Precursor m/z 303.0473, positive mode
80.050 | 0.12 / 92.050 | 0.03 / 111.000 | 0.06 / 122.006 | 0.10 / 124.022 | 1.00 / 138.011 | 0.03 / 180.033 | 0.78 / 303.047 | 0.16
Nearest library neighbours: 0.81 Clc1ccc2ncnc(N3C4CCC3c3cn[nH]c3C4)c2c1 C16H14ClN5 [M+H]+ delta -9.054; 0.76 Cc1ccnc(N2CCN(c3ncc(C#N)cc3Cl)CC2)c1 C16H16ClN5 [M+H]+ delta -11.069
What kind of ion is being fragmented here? [M+H]+
Which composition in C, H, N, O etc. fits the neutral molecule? C14H11ClN4S
Identify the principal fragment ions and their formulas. 180.033 C8H7ClN3+, 124.022 C6H6NS+, 80.050 C5H6N+
Which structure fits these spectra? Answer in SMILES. Clc1cccc(-n2cnnc2SCc2ccccn2)c1
MS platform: Bruker timsTOF Pro 2
Collision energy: stepped 20/40/60 eV
CCS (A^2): 167.4
